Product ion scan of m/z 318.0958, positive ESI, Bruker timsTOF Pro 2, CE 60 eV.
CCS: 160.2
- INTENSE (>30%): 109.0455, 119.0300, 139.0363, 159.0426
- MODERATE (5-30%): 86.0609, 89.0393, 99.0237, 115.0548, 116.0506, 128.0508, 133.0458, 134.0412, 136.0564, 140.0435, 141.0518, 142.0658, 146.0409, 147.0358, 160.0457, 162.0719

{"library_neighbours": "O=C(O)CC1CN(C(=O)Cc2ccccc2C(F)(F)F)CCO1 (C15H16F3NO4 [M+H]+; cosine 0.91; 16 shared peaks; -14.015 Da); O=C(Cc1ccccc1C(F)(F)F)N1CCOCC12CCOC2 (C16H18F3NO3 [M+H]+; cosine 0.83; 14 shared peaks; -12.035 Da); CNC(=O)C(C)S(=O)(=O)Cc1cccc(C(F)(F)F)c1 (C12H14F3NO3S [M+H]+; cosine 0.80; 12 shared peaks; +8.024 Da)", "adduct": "[M+H]+", "neutral_mass": "317.0875", "formula": "C14H14F3NO4", "fragments": "159.0426 C8H6F3+; 86.0609 C4H8NO+", "groups": "carboxylic acid; amide; benzene ring; morpholine; trifluoromethyl", "smiles": "O=C(O)C1CN(C(=O)Cc2ccccc2C(F)(F)F)CCO1"}
